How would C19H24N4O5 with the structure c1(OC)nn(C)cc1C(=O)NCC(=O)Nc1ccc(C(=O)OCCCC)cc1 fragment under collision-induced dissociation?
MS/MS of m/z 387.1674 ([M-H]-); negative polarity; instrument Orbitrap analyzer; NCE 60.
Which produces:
41.9980 3% <CNO->
91.0421 40% <C6H5N->
92.0499 9% <C6H6N->
108.0323 4% <C5H4N2O->
135.0317 100%
136.0396 10% <C7H6NO2->
179.0327 8% <C7H5N3O3->
192.1020 48% <C11H14NO2->
